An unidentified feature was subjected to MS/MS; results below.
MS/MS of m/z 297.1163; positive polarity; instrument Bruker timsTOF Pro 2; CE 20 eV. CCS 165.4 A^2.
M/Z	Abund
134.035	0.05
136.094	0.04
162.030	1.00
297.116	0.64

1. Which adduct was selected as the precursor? [M+H]+
2. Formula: C13H14F2N4O2
3. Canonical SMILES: O=C(c1ccc2[nH]c(=O)[nH]c2n1)N1CCC(C(F)F)CC1
